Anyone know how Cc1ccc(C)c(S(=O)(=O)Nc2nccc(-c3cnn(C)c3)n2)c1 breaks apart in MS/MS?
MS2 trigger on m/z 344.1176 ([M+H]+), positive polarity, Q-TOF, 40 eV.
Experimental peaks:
77.0396 : 0.107 (C6H5+)
79.0552 : 0.115
103.0548 : 0.122 (C8H7+)
105.0708 : 1.000 (C8H9+)
119.0485 : 0.076
120.0559 : 0.042
132.0568 : 0.119
134.0622 : 0.218
147.0674 : 0.287 (C7H7N4+)
148.0752 : 0.325
158.0598 : 0.040
159.0673 : 0.098 (C8H7N4+)
160.0622 : 0.031 (C7H6N5+)
174.0785 : 0.295 (C8H8N5+)
175.0859 : 0.378
222.0446 : 0.030 (C8H8N5OS+)
238.0403 : 0.169
278.1406 : 0.241
280.1562 : 0.052
344.1184 : 0.065 (C16H18N5O2S+)
